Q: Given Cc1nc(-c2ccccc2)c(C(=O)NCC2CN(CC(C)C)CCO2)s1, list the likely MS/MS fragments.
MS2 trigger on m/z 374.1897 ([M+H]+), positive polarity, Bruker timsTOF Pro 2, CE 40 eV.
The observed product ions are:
**high (above 30% of base peak)** 133.011 202.033
**mid (5-30%)** 174.038 204.031
**low (below 5%)** 156.139 161.006
CCS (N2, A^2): 196.3
